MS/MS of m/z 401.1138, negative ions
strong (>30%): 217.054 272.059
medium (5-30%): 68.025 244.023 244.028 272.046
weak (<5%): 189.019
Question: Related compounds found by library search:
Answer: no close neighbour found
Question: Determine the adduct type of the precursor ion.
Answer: [M+HCOO]-
Question: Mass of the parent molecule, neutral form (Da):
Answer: 356.1152
Question: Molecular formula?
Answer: C17H17ClN6O
Question: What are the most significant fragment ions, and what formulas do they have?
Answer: 272.059 C14H11ClN3O-; 244.028 C12H7ClN3O-; 217.054 C12H10ClN2-; 68.025 C2H2N3-
Question: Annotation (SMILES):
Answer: OC1(Cn2ccnn2)CCN(c2ccnc(-c3cccc(Cl)c3)n2)C1
Question: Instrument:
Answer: Bruker timsTOF Pro 2
Question: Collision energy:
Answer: 40 eV
Question: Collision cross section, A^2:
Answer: 209.4
